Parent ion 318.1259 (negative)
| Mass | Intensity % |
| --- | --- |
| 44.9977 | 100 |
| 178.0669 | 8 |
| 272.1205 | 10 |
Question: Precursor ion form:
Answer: [M+HCOO]-
Question: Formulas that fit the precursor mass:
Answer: C15H16FN3O (-0.2 ppm), C7H20FN5O3S (+2.2 ppm), C18H15N3 (+4.0 ppm), C12H17F2N3O2 (-4.3 ppm); 7 CHNOPSFCl formulas within 5 ppm
Question: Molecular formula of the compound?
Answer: C15H16FN3O
Question: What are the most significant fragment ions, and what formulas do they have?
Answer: 272.1205 C15H15FN3O-, 178.0669 C10H9FNO-
Question: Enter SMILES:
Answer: Cc1[nH]ncc1CNC(=O)C1CC1c1ccc(F)cc1
Question: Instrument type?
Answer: Orbitrap ID-X
Question: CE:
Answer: NCE 15
